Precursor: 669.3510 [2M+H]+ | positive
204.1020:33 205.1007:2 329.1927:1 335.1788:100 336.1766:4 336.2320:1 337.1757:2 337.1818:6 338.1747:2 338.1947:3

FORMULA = C18H26N2O2S
PRECURSOR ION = C36H53N4O4S2+
RDBE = 7
NAME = 1-[4-(2-propyl-1,3-thiazolidine-3-carbonyl)phenyl]piperidin-4-ol
SMILES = CCCC1SCCN1C(=O)c1ccc(N2CCC(O)CC2)cc1
INSTRUMENT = Bruker timsTOF Pro 2
COLLISION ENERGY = 20 eV
CCS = 268.4
